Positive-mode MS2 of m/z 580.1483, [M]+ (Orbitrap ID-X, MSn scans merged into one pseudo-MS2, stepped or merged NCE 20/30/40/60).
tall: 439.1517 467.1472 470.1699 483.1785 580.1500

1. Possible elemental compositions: C27H21N10O4P (+0.6 ppm), C23H26FN6O9P (+1.0 ppm), C19H29ClN8O9S (+3.7 ppm); 427 CHNOPSFCl formulas within 5 ppm
2. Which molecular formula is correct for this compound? C23H26FN6O9P
3. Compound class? Aniline and substituted anilines
4. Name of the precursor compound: Fostamatinib
5. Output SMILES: COc1cc(Nc2ncc(F)c(Nc3ccc4c(n3)N(COP(=O)(O)O)C(=O)C(C)(C)O4)n2)cc(OC)c1OC
